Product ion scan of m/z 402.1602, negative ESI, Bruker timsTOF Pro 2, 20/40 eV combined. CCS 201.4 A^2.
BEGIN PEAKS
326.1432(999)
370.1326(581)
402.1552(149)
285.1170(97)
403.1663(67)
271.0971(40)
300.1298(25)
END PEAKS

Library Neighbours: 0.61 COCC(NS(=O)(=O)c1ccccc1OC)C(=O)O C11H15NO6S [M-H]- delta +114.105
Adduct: [M-H]-
Formula: C21H26ClN3O3
Fragments: 370.1326 C20H21ClN3O2-, 326.1432 C19H21ClN3-
Neutral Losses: CH4O (methanol) to 370.1326
Rdbe: 10
Smiles: O(C)C(=O)C1(NC(=O)Cc2c(C)nn(-c3ccc(Cl)cc3)c2C)CCCCC1
Name: methyl 1-{2-[1-(4-chlorophenyl)-3,5-dimethyl-1H-pyrazol-4-yl]acetamido}cyclohexane-1-carboxylate
